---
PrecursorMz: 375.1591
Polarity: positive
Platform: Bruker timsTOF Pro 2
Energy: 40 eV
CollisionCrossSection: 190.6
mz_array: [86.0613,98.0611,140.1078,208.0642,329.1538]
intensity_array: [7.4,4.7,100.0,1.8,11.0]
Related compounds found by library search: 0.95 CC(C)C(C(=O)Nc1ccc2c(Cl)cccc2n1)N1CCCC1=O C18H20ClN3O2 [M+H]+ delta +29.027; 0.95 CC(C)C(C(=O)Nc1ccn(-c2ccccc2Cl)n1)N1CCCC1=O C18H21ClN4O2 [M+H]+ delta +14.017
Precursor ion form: [M+H]+
Formulas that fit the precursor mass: C17H28ClN2O3P (-2.1 ppm), C19H23ClN4O2 (+2.3 ppm), C14H28FO8P (+3.3 ppm), C14H29ClFN2O4P (-5.1 ppm), C18H27ClO6 (+5.9 ppm); 102 CHNOPSFCl formulas within 10 ppm
Best-fit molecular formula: C19H23ClN4O2
Major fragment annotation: 329.1538 C18H22ClN4+; 140.1078 C8H14NO+; 98.0611 C5H8NO+; 86.0613 C4H8NO+
Which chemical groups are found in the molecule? amide, lactam, benzene ring, pyrazole, aryl chloride
Candidate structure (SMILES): Cc1cc(NC(=O)C(C(C)C)N2CCCC2=O)nn1-c1ccccc1Cl
